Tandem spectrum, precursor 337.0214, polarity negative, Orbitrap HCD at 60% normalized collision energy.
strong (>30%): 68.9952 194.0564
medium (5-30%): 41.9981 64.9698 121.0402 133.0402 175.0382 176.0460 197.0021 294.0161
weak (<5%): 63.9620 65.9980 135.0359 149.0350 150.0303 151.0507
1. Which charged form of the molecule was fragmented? [M-H]-
2. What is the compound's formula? C10H9F3N4O4S
3. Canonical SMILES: c1c(S(=O)(=O)NCC(F)(F)F)cnc2c1c(=O)[nH]c(=O)n2C
